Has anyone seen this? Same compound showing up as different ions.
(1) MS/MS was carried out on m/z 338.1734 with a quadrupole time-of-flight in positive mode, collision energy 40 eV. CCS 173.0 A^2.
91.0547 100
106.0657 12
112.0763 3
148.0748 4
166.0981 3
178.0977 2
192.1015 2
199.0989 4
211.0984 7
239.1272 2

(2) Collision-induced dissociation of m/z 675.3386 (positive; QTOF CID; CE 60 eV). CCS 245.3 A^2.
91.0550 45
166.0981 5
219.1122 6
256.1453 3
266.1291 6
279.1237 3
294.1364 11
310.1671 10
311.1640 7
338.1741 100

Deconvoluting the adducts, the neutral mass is 337.1661 from 338.1734 as [M+H]+; 337.1657 from 675.3386 as [2M+H]+.
Q: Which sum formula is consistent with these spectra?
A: C17H19N7O
Q: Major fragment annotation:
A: from the [M+H]+ precursor, 91.0547 C7H7+
Q: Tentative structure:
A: CN1CC(CNc2ncnc3c2nnn3Cc2ccccc2)CC1=O
